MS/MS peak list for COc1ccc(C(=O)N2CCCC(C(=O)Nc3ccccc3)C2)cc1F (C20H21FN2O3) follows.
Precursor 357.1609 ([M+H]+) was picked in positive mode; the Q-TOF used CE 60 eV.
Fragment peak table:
abundant (30-100%): [153.035 [C8H6FO2+], 95.030 [C6H4F+], 125.040 [C7H6FO+], 77.039 [C6H5+]]
less abundant (5-30%): [110.017 [C6H3FO+], 97.045 [C6H6F+], 75.023 [C6H3+]]
low abundance (0-5%): [74.015 [C6H2+], 92.026 [C6H4O+]]
